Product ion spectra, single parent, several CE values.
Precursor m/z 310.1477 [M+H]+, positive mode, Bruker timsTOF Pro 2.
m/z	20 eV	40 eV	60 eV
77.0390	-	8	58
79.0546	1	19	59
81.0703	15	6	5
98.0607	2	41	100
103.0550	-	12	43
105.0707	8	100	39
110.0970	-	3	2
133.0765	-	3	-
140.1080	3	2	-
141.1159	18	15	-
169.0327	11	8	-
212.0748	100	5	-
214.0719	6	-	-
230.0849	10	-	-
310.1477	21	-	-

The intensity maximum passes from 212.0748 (C10H14NO2S+) at low energy to 98.0607 (C5H8NO+) at high energy.
fragments: 212.0748 C10H14NO2S+; 169.0327 C8H9O2S+; 141.1159 C8H15NO+; 105.0707 C8H9+; 103.0550 C8H7+; 98.0607 C5H8NO+; 81.0703 C6H9+; 79.0546 C6H7+
formula: C16H23NO3S
smiles: CCc1cccc(S(=O)(=O)N2CCOC3CCCCC32)c1
